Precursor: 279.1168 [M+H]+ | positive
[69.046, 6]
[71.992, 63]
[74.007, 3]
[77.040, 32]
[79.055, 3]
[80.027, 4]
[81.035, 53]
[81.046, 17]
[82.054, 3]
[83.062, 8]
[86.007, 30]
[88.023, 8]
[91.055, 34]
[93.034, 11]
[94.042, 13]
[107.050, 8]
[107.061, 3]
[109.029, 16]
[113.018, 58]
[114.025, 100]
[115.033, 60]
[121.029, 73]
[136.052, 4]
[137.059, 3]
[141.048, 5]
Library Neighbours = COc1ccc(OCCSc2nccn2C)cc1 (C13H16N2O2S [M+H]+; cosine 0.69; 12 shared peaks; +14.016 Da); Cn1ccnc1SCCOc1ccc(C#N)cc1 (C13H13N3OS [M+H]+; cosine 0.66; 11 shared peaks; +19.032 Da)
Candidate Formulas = C14H18N2O2S (+2.2 ppm), C11H16F6O (-3.6 ppm), C16H19ClO2 (+7.8 ppm), C7H15FN8OS (+7.8 ppm), C8H18ClF3N4O (-9.3 ppm); 28 CHNOPSFCl formulas within 10 ppm
Formula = C14H18N2O2S
Fragments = 121.029 C7H5O2+; 115.033 C4H7N2S+; 114.025 C4H6N2S+
Smiles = CCOc1ccccc1OCCSc1nccn1C
Name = 2-{[2-(2-ethoxyphenoxy)ethyl]sulfanyl}-1-methyl-1H-imidazole
Instrument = Bruker timsTOF Pro 2
Collision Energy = 60 eV
Ccs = 159.7
